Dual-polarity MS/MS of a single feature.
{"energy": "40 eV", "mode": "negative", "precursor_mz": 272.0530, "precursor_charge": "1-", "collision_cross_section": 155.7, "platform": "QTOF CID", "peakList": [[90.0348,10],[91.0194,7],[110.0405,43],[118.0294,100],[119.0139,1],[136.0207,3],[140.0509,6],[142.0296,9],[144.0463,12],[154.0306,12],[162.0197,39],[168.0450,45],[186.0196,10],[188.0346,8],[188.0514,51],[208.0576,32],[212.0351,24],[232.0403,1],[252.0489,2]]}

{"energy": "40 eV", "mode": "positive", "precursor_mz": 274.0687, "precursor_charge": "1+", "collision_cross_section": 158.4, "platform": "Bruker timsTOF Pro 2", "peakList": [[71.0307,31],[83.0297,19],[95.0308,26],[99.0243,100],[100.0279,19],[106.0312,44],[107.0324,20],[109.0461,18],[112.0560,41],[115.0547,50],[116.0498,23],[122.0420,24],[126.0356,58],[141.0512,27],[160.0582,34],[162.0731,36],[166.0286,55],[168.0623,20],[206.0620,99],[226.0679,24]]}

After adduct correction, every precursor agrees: 273.0603 from 272.0530 as [M-H]-, 273.0614 from 274.0687 as [M+H]+.
FORMULA: C12H10F3NO3
FRAGMENTS: from the [M-H]- precursor, 188.0514 C11H7FNO-; 168.0450 C11H6NO-; 162.0197 C8H4NO3-; 118.0294 C7H4NO-; 110.0405 C6H5FN-
SMILES: O=C(O)c1ccc(NC(=O)C2CC(F)(F)C2)c(F)c1
NAME: 4-(3,3-difluorocyclobutaneamido)-3-fluorobenzoic acid
